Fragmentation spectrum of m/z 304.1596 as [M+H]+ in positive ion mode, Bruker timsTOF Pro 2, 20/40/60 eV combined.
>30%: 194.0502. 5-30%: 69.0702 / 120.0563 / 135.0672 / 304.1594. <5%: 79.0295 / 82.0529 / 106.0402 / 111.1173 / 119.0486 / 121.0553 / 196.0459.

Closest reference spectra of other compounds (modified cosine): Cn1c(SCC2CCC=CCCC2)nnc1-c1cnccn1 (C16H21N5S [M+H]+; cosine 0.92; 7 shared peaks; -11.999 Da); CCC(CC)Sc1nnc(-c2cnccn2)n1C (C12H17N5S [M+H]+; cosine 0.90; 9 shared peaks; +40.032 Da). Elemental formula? C15H21N5S. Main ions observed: 194.0502 C7H8N5S+; 79.0295 C4H3N2+; 69.0702 C5H9+. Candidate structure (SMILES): S(CC1CCCCCC1)c1nnc(-c2cnccn2)n1C. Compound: 2-{5-[(cycloheptylmethyl)sulfanyl]-4-methyl-4H-1,2,4-triazol-3-yl}pyrazine.
